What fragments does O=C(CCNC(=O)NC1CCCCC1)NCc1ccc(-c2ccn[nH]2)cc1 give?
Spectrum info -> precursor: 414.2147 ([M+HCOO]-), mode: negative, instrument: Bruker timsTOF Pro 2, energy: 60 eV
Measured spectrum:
(214.098, 100) C12H12N3O- | (143.062, 76) C9H7N2- | (243.125, 51) C13H15N4O- | (87.056, 20) C3H7N2O- | (226.099, 20) C13H12N3O- | (157.078, 14) C10H9N2- | (185.071, 6) C11H9N2O- | (170.073, 6) C10H8N3- | (172.090, 6) C10H10N3- | (187.087, 4) C11H11N2O- | (155.063, 4) C10H7N2- | (156.069, 3) C10H8N2- | (113.035, 3) C4H5N2O2- | (196.089, 3) C12H10N3- | (171.095, 2) C11H11N2- | (198.068, 2) C11H8N3O-
